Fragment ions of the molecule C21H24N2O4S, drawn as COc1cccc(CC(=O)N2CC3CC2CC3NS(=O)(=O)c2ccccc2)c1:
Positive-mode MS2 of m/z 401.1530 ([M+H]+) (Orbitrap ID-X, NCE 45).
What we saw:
# MZ	Rel. Int.	annotation
253.100	1.00	C12H17N2O2S+
121.064	0.71	C8H9O+
96.080	0.25	C6H10N+
68.049	0.13	C4H6N+
70.065	0.10	C4H8N+
81.033	0.08	C5H5O+
141.000	0.07	C6H5O2S+
79.054	0.05	C6H7+
149.059	0.05	C9H9O2+
125.005	0.04	C6H5OS+
67.054	0.04	C5H7+
94.065	0.04	C6H8N+
